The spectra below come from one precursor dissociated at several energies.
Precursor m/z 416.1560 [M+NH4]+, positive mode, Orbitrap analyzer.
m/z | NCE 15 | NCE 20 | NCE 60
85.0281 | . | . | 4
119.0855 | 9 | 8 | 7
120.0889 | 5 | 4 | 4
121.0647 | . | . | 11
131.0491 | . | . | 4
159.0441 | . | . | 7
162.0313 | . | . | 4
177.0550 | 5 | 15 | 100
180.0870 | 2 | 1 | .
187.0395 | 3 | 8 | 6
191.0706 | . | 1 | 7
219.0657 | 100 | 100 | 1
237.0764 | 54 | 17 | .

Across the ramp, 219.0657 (C12H11O4+) is the base peak at the low end and 177.0550 (C10H9O3+) at the high end.
Q: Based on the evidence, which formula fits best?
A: C18H22O10
Q: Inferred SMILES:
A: COc1c(OC2OC(CO)C(O)C(O)C2O)c(CCC(=O)O)cc2ccoc12
Q: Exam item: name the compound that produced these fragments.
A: Cnidioside B
